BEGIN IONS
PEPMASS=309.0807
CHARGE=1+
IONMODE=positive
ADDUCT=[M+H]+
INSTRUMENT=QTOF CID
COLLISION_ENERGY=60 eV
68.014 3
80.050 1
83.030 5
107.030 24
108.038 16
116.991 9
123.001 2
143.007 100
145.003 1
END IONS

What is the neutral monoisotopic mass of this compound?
308.0728
Major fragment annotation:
143.007 C7H5ClF+; 108.038 C7H5F+; 107.030 C7H4F+
Which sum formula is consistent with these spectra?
C15H14ClFN2O2
Substructures:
amide, benzene ring, aryl fluoride, aryl chloride
Report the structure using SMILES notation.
CN(Cc1c(F)cccc1Cl)C(=O)c1conc1C1CC1
